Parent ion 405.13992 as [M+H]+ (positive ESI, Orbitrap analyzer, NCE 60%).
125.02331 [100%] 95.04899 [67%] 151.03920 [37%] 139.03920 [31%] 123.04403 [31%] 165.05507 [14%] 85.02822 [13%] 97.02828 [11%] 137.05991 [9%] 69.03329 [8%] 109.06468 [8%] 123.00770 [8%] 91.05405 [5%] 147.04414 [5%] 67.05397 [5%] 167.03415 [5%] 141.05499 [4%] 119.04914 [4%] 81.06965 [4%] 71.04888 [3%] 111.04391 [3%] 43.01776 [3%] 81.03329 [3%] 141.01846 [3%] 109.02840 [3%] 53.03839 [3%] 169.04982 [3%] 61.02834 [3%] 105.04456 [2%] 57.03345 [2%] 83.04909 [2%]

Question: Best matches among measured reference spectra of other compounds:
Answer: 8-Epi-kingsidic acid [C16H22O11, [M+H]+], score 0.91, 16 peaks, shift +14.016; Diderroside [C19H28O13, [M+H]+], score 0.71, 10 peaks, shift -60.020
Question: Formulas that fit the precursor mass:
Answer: C17H24O11 (+1.9 ppm), C12H29N4O5PS2 (+2.3 ppm), C20H30Cl2O2S (-4.2 ppm); 84 CHNOPSFCl formulas within 5 ppm
Question: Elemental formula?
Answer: C17H24O11
Question: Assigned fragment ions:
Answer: 151.03920 C8H7O3+, 139.03920 C7H7O3+, 125.02331 C6H5O3+, 123.04403 C7H7O2+, 95.04899 C6H7O+
Question: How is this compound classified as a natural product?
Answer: Terpenoids; Monoterpenoids; Iridoids monoterpenoids
Question: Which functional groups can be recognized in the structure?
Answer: ester; ketone; alcohol; methoxy; glycoside
Question: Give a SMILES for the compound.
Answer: COC(=O)C1=COC(OC2OC(CO)C(O)C(O)C2O)C2C(C)CC(=O)C12O
Question: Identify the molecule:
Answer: Hastatoside
Question: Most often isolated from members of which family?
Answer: Verbenaceae
